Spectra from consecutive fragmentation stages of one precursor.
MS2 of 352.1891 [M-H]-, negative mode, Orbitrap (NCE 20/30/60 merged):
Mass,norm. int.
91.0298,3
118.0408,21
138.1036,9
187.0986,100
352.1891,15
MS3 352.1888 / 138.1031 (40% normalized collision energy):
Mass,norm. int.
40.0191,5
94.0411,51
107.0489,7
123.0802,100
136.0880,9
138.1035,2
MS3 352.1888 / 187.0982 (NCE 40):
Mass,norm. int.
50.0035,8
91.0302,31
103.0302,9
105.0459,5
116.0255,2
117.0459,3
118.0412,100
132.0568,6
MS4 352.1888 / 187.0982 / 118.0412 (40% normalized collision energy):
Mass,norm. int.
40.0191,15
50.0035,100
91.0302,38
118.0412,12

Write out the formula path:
C18H22N7O-, minus C11H10N4O gives C7H12N3-
C18H22N7O-, minus C8H11N3O gives C10H11N4-, minus C4H7N gives C6H4N3-
Which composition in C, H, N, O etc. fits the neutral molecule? C18H23N7O. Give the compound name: 4-(5-cyanopyridin-2-yl)-N-(1-methyl-3-propyl-1H-pyrazol-5-yl)piperazine-1-carboxamide. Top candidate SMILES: CCCc1cc(NC(=O)N2CCN(c3ccc(C#N)cn3)CC2)n(C)n1.
